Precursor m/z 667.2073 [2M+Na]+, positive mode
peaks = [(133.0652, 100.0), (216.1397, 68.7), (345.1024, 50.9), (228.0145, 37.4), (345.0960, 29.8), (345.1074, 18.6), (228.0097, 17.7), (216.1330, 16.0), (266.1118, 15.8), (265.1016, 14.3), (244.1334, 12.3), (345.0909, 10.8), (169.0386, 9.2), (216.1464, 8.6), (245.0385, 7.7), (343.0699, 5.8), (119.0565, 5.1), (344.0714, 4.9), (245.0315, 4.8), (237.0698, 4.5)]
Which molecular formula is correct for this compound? C14H18N4O3S
Structure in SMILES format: CS(=O)(=O)N1CCCC1CNc1noc(-c2ccccc2)n1
What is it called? N-{[(2R)-1-methanesulfonylpyrrolidin-2-yl]methyl}-5-phenyl-1,2,4-oxadiazol-3-amine
Instrument: Bruker timsTOF Pro 2
Collision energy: 60 eV
Collision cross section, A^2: 246.5
